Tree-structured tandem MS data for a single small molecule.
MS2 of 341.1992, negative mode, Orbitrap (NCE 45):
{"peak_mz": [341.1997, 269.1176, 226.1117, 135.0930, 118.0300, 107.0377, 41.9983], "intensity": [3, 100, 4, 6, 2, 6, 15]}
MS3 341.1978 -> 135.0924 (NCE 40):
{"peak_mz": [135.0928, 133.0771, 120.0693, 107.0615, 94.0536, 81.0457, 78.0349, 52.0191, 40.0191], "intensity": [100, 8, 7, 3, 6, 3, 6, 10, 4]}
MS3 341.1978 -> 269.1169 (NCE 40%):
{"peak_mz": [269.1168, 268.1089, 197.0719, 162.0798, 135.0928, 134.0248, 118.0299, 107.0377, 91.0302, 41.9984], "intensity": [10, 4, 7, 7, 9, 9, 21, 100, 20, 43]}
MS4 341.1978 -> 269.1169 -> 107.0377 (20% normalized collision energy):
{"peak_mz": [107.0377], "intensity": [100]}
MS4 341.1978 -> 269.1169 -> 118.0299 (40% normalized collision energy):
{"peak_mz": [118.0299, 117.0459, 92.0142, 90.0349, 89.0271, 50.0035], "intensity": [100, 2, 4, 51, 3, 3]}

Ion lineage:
C19H25N4O2- -(C11H14N2O2)-> C8H11N2-
C19H25N4O2- -(C4H10N)-> C15H15N3O2- -(C9H10N2O)-> C6H5NO-
C19H25N4O2- -(C4H10N)-> C15H15N3O2- -(C8H11N2O)-> C7H4NO-
{"adduct": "[M-H]-", "formula": "C19H26N4O2", "smiles": "CN(C)CCOc1ccc(NC(=O)c2n[nH]c3c2CCCCC3)cc1"}
